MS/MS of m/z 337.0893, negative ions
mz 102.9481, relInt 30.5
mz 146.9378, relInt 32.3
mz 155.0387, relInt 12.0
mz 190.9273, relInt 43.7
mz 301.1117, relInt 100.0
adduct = [M+Cl]-
formula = C15H18N4OS
fragments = 301.1117 C15H17N4OS-
smiles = CCC(C(=O)Nc1nnc2n1CCCS2)c1ccccc1
instrument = Orbitrap ID-X
collision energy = merged NCE 15/20/60
